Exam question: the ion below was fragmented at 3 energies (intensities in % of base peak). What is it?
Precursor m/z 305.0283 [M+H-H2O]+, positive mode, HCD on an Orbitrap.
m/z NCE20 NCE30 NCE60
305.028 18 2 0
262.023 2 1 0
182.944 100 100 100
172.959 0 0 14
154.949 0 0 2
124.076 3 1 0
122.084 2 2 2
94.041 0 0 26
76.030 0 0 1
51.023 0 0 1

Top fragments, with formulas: 182.944 C7H4BrO+; 94.041 C6H6O+
Chemical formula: C14H15BrN2O2
Assigned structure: Cn1cccc1C(O)CNC(=O)c1ccccc1Br
